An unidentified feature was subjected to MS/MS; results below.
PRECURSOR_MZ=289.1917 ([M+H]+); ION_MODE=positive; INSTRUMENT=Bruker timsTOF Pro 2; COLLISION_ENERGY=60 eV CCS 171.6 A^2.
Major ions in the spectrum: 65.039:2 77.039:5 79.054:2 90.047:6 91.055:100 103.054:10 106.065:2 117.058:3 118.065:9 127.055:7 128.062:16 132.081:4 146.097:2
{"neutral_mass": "288.1838", "precursor_ion": "C17H25N2O2+", "fragments": "132.081 C9H10N+; 118.065 C8H8N+; 103.054 C8H7+; 91.055 C7H7+; 90.047 C7H6+; 77.039 C6H5+", "formula": "C17H24N2O2", "rdbe": "7", "smiles": "CC(C)C1(O)CN(C(C(=O)NC2CC2)c2ccccc2)C1"}
